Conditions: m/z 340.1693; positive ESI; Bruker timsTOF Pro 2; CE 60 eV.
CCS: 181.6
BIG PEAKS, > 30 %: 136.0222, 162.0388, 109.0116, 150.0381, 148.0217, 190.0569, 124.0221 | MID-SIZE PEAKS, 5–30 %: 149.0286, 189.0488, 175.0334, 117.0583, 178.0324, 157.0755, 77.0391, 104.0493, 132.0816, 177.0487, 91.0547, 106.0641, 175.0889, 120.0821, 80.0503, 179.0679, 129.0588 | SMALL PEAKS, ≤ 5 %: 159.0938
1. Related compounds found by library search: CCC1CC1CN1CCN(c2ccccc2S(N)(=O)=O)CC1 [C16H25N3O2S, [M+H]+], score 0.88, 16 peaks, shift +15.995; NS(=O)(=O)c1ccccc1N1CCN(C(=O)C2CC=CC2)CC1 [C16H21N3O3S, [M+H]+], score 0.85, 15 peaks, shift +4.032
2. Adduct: [M+H]+
3. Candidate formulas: C16H25N3O3S (+1.1 ppm), C8H21F4N7O3 (-6.4 ppm), C12H21N9OS (+9.0 ppm); 40 CHNOPSFCl formulas within 10 ppm
4. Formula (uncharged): C16H25N3O3S
5. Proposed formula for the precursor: C16H26N3O3S+
6. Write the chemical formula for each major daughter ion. 162.0388 C9H8NS+, 150.0381 C8H8NS+, 136.0222 C7H6NS+
7. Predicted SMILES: CCC(CC)C(=O)N1CCN(c2ccccc2S(N)(=O)=O)CC1
8. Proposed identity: 2-[4-(2-ethylbutanoyl)piperazin-1-yl]benzene-1-sulfonamide
